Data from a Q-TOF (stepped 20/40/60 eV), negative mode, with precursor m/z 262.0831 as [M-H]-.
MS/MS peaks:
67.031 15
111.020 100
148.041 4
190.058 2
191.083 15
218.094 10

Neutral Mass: 263.0906
Formula: C12H13N3O4
Rdbe: 8
Groups: carboxylic acid; amide; furan; imidazole
Smiles: Cc1coc(C(=O)NCCn2cnc(C(=O)O)c2)c1
